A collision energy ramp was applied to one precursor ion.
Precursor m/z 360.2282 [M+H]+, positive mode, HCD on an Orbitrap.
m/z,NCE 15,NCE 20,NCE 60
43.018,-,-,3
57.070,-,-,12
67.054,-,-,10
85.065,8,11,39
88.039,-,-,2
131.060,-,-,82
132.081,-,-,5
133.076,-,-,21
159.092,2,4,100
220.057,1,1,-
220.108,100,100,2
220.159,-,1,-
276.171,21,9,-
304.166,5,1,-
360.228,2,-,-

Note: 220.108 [C11H14N3O2+] is the top peak at low CE, replaced by 159.092 [C10H11N2+] once the energy is high.
Q: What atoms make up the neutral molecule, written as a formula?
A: C20H29N3O3
Q: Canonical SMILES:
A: CC(Cc1cccc2c1cnn2C1CCCCO1)NC(=O)OC(C)(C)C
